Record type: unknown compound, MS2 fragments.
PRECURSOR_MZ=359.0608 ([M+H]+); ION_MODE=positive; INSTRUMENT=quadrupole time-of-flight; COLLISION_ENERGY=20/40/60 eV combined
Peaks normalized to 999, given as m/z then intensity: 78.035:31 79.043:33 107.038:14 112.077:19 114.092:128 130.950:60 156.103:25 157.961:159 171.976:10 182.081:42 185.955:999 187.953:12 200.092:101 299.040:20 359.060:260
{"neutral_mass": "358.0528", "precursor_ion": "C14H20BrN2O4+", "fragments": "200.092 C9H14NO4+; 185.955 C6H5BrNO+; 182.081 C9H12NO3+; 157.961 C5H5BrN+; 114.092 C6H12NO+", "formula": "C14H19BrN2O4", "rdbe": "6", "groups": "carboxylic acid; amide; aryl bromide", "smiles": "Cn1cc(Br)cc1C(=O)N(CCC(=O)O)CC1CCCO1", "name": "3-[1-(4-bromo-1-methyl-1H-pyrrol-2-yl)-N-[(oxolan-2-yl)methyl]formamido]propanoic acid"}
